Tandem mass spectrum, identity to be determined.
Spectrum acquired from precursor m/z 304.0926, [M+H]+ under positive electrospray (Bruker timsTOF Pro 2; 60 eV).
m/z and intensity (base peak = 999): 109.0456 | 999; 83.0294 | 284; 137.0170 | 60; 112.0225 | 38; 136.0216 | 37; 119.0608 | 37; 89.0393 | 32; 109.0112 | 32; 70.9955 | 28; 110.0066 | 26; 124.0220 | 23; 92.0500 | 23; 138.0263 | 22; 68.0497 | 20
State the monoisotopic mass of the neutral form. 303.0842. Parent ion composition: C15H15FN3OS+. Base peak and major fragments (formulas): 137.0170 C6H5N2S+; 136.0216 C7H6NS+; 109.0456 C7H6F+. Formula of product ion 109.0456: C7H6F+. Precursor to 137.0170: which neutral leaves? C9H10FNO. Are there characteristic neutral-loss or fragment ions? 109.0456 = fluorobenzyl. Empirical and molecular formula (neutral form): C15H14FN3OS. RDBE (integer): 10. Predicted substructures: amide, benzene ring, thiophene, pyrazole, aryl fluoride. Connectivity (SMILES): Cc1nn(C)c2sc(C(=O)NCc3ccc(F)cc3)cc12.
